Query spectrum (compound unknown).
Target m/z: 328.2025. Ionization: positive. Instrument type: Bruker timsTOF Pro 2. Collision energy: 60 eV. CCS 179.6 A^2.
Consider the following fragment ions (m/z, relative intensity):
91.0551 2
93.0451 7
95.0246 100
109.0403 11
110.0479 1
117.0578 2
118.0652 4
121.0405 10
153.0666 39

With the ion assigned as [M+H]+, the free molecule has mass 328.2025 - 1.0073 = 327.1952.
10 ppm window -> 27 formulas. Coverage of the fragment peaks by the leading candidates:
C19H25N3O2 +1.7 ppm, 100%
C16H26FN3O3 -1.8 ppm, 100%
C16H29N3O2S -8.6 ppm, 100%
The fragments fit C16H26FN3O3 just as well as C19H25N3O2, but the true formula is C19H25N3O2 (+1.7 ppm, RDBE 9).
Main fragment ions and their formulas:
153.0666 C7H9N2O2+, loss of C12H17N
121.0405 C6H5N2O+, loss of C13H21NO
118.0652 C8H8N+, loss of C11H18N2O2
109.0403 C5H5N2O+, loss of C14H21NO
95.0246 C4H3N2O+, loss of C15H23NO
93.0451 C5H5N2+, loss of C14H21NO2
Parts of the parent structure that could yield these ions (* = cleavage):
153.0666 *C(=O)c1ccn(CCOC)n1
121.0405 *CCn1ccc(C(*)=O)n1
118.0652 *C1CN(*)c2ccccc21
95.0246 *C(=O)c1ccn(*)n1
Compound: COCCn1ccc(C(=O)N2CC(C(C)(C)C)c3ccccc32)n1; Formula: C19H25N3O2
